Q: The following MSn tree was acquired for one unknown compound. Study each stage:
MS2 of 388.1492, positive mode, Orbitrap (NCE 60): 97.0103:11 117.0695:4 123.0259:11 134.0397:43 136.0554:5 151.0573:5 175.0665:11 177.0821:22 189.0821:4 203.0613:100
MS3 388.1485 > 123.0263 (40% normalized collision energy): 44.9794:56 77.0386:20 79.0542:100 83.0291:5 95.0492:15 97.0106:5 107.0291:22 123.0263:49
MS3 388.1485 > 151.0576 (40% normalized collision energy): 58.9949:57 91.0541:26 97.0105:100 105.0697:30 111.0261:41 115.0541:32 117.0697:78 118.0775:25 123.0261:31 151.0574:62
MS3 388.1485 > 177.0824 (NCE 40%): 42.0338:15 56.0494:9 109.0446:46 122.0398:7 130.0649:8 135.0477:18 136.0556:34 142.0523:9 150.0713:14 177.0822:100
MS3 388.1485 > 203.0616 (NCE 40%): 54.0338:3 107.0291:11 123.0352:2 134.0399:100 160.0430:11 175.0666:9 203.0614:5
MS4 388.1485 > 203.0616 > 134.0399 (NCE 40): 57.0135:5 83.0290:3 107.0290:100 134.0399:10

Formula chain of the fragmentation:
C20H23FN3O2S+ -(C13H16FN3O2)-> C7H7S+
C20H23FN3O2S+ -(C11H12FN3O2)-> C9H11S+
C20H23FN3O2S+ -(C10H13NO2S)-> C10H10FN2+
C20H23FN3O2S+ -(C9H15NOS)-> C11H8FN2O+
{"adduct": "[M+H]+", "formula": "C20H22FN3O2S", "smiles": "n1c(-c2ccc(F)cc2)cc(C(=O)NCCC(CCO)c2cccs2)n1C"}
